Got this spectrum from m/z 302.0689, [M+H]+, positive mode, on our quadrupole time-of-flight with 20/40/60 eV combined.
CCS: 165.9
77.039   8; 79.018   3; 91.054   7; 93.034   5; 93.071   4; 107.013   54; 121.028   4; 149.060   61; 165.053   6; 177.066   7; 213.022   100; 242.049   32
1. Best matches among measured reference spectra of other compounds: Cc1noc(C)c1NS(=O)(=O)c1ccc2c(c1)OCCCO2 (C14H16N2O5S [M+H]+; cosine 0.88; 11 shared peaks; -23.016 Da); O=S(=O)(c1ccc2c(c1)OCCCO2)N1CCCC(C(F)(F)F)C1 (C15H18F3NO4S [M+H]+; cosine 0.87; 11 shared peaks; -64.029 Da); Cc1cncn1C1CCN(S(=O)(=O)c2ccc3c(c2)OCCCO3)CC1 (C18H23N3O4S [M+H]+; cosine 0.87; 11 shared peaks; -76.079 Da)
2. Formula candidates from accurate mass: C12H15NO6S (-1.3 ppm), C7H10F3N5O5 (-5.9 ppm), C13H11ClF3N3 (+7.5 ppm); 48 CHNOPSFCl formulas within 10 ppm
3. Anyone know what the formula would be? C12H15NO6S
4. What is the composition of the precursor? C12H16NO6S+
5. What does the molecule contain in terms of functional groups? carboxylic acid, sulfonamide, benzene ring
6. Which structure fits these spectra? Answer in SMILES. O=C(O)CCNS(=O)(=O)c1ccc2c(c1)OCCCO2
